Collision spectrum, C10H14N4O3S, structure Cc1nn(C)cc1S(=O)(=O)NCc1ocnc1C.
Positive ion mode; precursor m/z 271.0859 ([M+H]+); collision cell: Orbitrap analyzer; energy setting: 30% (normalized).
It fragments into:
medium [5–30 %] | 84.0443 [C4H6NO+], 97.0759 [C5H9N2+], 111.0552 [C5H7N2O+], 143.0273 [C5H7N2OS+], 271.0861 [C10H15N4O3S+]
large [> 30 %] | 96.0443 [C5H6NO+], 159.0222 [C5H7N2O2S+], 176.0489 [C5H10N3O2S+]
